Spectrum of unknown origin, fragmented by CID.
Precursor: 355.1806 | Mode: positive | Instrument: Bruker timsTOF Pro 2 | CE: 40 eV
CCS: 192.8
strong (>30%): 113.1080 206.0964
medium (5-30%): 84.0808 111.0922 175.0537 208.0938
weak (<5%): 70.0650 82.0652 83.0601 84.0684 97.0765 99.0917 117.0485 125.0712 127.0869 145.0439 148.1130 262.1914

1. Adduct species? [M+H]+
2. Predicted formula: C16H26N4O3S
3. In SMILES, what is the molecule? CCc1ccc(NC(=O)C(C)N2CCN(S(=O)(=O)NC)CC2)cc1
